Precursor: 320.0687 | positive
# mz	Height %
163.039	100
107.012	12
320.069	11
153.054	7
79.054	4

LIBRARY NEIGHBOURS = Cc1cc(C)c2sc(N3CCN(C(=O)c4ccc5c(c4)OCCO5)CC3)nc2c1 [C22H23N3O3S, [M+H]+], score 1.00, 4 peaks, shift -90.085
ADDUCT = [M+H]+
NEUTRAL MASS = 319.0611
FORMULA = C16H14ClNO4
GROUPS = amide, methoxy, benzene ring, aryl chloride
NAME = N-(5-chloro-2-methoxyphenyl)-2,3-dihydro-1,4-benzodioxine-6-carboxamide
SMILES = COc1ccc(Cl)cc1NC(=O)c1ccc2c(c1)OCCO2
INSTRUMENT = Orbitrap ID-X
COLLISION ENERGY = NCE 15/20/60 merged
